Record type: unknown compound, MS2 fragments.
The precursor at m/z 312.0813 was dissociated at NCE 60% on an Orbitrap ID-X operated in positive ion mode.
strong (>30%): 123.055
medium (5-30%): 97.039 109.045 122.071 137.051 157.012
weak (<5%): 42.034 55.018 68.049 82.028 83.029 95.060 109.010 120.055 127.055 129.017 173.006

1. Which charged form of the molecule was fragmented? [M+H]+
2. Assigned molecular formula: C13H14FN3O3S
3. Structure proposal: c1(F)ccc(S(=O)(=O)NCCn2ncccc2=O)cc1C
